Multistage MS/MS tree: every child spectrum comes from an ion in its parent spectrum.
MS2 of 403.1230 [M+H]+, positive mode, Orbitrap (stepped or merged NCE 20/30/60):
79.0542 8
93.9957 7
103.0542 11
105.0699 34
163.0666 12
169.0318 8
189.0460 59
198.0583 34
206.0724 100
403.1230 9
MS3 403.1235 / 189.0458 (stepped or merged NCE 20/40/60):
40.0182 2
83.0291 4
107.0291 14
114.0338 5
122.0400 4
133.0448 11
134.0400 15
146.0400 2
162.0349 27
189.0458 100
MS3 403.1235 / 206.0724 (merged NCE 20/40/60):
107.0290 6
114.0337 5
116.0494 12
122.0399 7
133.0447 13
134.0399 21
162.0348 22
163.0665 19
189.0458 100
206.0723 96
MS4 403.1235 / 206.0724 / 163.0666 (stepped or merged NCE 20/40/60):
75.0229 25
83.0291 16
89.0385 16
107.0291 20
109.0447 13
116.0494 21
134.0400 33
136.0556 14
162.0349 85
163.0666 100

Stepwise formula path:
C19H20FN4O3S+, minus C9H14N2O2S gives C10H6FN2O+
C19H20FN4O3S+, minus C9H11NO2S gives C10H9FN3O+, minus CHNO gives C9H8FN2+
Determine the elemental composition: C19H19FN4O3S
Identify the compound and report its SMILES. CNS(=O)(=O)c1cccc(C(C)NC(=O)c2cn[nH]c2-c2ccccc2F)c1
